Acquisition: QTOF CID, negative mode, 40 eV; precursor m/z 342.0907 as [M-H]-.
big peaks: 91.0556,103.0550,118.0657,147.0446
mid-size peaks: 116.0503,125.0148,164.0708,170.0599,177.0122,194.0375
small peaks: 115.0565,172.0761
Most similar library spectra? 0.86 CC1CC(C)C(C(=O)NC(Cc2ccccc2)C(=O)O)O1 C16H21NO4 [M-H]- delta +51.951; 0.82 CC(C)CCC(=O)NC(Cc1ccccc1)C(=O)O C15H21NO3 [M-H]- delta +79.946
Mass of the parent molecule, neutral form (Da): 343.0975
State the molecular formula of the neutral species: C19H18ClNO3
Q: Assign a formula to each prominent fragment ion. 194.0375 C10H9ClNO-; 177.0122 C10H6ClO-; 164.0708 C9H10NO2-; 147.0446 C9H7O2-; 125.0148 C7H6Cl-; 118.0657 C8H8N-; 103.0550 C8H7-; 91.0556 C7H7-
Substructure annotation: carboxylic acid, amide, benzene ring, aryl chloride
SMILES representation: O=C(O)C(Cc1ccccc1)NC(=O)C1CC1c1ccccc1Cl
